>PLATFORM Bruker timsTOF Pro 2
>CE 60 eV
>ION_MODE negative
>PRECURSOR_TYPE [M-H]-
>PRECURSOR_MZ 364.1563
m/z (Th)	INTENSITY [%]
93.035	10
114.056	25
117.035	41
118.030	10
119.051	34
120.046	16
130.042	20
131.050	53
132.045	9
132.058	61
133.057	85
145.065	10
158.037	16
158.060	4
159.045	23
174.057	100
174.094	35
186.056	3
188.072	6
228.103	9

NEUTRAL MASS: 365.1627
PRECURSOR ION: C22H22NO4-
FRAGMENTS: 174.057 C10H8NO2-; 132.058 C9H8O-; 131.050 C9H7O-
FORMULA: C22H23NO4
SMILES: O=C(C1CC1c1ccc(OCc2ccccc2)cc1)N1CCC(C(=O)O)C1
NAME: 1-{2-[4-(benzyloxy)phenyl]cyclopropanecarbonyl}pyrrolidine-3-carboxylic acid
